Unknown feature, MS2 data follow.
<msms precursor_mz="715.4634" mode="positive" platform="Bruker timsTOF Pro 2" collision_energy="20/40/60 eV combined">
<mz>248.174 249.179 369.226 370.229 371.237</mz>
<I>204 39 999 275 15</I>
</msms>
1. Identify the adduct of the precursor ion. [2M+Na]+
2. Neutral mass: 346.2369
3. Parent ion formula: C38H60N8NaO4+
4. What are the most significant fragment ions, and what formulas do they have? 369.226 C19H30N4NaO2+; 248.174 C12H23N3NaO+
5. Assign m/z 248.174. C12H23N3NaO+
6. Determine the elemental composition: C19H30N4O2
7. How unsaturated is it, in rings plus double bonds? 7
8. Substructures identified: amide; tertiary amine; piperazine
9. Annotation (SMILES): Cc1cc(C)c(C(=O)N2CCN(CCNC(=O)C3CCCC3)CC2)[nH]1
